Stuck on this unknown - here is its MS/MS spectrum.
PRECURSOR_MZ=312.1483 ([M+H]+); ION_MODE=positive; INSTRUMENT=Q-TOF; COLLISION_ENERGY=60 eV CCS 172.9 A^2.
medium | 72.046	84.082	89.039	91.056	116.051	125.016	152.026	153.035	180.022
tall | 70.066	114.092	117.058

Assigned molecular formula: C15H22ClN3O2. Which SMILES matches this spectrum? CN(C)C(=O)c1ccc(NCCN2CCOCC2)c(Cl)c1.
